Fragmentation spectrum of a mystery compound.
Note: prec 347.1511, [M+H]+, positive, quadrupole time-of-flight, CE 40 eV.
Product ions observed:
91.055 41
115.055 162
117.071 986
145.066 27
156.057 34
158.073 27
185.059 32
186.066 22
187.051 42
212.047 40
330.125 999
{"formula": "C20H18N4O2", "smiles": "NC(=O)c1ccn(-c2ccc(NC(=O)C3(c4ccccc4)CC3)cc2)n1", "name": "1-[4-(1-phenylcyclopropaneamido)phenyl]-1H-pyrazole-3-carboxamide"}
